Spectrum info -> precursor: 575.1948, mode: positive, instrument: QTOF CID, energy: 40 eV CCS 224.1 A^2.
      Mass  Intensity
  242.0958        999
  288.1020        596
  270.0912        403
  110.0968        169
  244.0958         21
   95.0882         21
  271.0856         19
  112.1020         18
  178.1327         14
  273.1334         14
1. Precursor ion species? [2M+H]+
2. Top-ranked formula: C11H17N3O4S
3. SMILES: CC(C)C1(C(=O)O)CCN(S(=O)(=O)c2c[nH]cn2)C1
